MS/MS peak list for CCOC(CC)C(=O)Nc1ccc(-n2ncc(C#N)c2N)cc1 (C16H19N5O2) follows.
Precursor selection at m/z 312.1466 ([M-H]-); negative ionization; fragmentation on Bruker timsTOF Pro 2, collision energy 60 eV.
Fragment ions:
90.009  100
131.048  23
158.036  8
107.035  4
197.070  3
144.058  3
170.059  3
